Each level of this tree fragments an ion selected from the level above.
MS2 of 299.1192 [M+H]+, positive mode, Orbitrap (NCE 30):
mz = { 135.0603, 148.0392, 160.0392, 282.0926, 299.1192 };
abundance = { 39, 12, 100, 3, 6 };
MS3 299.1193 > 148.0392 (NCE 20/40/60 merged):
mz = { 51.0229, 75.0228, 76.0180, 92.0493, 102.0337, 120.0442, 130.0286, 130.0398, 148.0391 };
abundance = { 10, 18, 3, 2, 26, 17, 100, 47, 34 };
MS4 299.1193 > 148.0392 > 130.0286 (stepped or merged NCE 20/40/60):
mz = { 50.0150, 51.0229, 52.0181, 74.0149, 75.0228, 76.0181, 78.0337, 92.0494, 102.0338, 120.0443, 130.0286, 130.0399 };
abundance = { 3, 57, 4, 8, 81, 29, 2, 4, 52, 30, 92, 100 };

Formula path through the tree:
C17H16FN2O2+ -(C9H10FN)-> C8H6NO2+ -(H2O)-> C8H4NO+
{"formula": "C17H15FN2O2", "smiles": "NC(Cc1cccc(F)c1)CN1C(=O)c2ccccc2C1=O"}
